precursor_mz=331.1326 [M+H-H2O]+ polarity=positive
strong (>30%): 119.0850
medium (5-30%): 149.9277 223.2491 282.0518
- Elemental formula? C17H21ClN4O2
- Fragment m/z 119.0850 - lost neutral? C8H9ClN4O
- Which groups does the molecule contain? amide, methoxy, benzene ring, pyrrolidine, aryl chloride
- SMILES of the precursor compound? COC1CC(c2ncn[nH]2)N(C(=O)c2ccc(C(C)C)c(Cl)c2)C1
- Instrument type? Bruker timsTOF Pro 2
- Collision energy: 40/60 eV combined
- CCS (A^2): 182.8
